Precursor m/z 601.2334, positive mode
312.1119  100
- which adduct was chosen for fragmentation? [2M+Na]+
- Mass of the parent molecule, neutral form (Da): 289.1227
- Formula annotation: C15H16FN3O2
- MS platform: Bruker timsTOF Pro 2
- Collision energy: 20/40/60 eV combined
- Collision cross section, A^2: 233.2
